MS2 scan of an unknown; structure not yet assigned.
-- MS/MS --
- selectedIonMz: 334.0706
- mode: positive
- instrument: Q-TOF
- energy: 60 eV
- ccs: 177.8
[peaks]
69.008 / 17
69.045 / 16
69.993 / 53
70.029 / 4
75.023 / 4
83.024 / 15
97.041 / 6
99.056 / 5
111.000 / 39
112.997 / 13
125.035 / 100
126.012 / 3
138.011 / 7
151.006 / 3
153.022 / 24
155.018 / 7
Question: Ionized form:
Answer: [M+H]+
Question: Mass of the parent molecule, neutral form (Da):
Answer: 333.0629
Question: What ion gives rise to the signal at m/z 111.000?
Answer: C6H4Cl+
Question: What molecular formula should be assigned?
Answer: C14H12ClN5O3
Question: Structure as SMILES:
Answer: Cc1cc(NC(=O)NCc2nc(-c3ccc(Cl)cc3)no2)no1
